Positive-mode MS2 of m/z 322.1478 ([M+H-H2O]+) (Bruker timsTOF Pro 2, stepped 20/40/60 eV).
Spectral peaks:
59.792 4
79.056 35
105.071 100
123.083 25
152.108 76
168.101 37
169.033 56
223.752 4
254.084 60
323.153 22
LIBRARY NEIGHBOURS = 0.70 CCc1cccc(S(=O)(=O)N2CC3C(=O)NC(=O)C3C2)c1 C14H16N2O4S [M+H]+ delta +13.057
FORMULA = C17H25NO4S
FRAGMENTS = 254.084 C12H16NO3S+; 169.033 C8H9O2S+; 168.101 C9H14NO2+; 152.108 C9H14NO+; 105.071 C8H9+
SMILES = Cc1ccc(S(=O)(=O)N2CCOCC2C2CCCC2O)c(C)c1
